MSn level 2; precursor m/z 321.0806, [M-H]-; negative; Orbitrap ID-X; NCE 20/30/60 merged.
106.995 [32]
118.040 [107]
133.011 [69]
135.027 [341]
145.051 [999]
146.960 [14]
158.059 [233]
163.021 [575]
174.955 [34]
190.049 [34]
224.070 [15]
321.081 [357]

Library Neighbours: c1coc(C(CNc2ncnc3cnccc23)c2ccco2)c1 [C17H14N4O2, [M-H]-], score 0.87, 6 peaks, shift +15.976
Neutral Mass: 322.0888
Candidate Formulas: C16H16ClFN2O2 (-1.7 ppm), C18H15N2O2P (+2.4 ppm), C17H14N4OS (-3.0 ppm), C11H19ClN4O3S (+3.8 ppm); 36 CHNOPSFCl formulas within 5 ppm
Formula: C17H14N4OS
Precursor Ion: C17H13N4OS-
Fragments: 163.021 C9H7OS-, 145.051 C7H5N4-, 135.027 C8H7S-
Groups: pyridine; furan; thiophene; pyrimidine
Smiles: c1coc(C(CNc2ncnc3ncccc23)c2ccsc2)c1
